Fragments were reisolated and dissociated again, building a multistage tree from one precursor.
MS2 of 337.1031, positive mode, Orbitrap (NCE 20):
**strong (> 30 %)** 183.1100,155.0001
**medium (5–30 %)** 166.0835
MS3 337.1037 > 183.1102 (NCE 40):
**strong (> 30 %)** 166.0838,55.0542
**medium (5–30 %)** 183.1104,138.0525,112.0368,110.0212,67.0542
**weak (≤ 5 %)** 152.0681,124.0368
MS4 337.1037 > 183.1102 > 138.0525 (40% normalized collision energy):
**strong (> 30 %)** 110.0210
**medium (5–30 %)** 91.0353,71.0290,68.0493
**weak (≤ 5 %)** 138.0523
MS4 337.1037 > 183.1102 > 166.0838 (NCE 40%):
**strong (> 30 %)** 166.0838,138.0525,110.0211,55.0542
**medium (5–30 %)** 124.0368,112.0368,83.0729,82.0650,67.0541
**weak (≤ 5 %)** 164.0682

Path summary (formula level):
C13H17ClF3N4O+ -(C6H3ClN2O)-> C7H14F3N2+ -(C2H7N)-> C5H7F3N+
C13H17ClF3N4O+ -(C6H3ClN2O)-> C7H14F3N2+ -(H3N)-> C7H11F3N+
Question: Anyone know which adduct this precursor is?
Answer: [M+H]+
Question: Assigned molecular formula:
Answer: C13H16ClF3N4O
Question: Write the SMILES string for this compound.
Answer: O=C(NCC1CCN(CC(F)(F)F)C1)Nc1cncc(Cl)c1
